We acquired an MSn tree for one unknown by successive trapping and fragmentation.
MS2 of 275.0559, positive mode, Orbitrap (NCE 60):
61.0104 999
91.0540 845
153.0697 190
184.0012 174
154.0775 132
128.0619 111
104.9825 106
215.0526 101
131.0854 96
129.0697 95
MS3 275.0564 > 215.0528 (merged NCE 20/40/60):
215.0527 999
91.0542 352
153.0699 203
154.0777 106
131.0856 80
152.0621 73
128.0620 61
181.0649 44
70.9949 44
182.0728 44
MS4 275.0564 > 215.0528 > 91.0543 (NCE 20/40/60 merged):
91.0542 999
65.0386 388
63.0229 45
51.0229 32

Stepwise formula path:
C15H15OS2+ -(C2H4S)-> C13H11OS+
ADDUCT: [M+H]+
FORMULA: C15H14OS2
SMILES: O=C1C(=Cc2ccccc2)CCC1=C1SCCS1
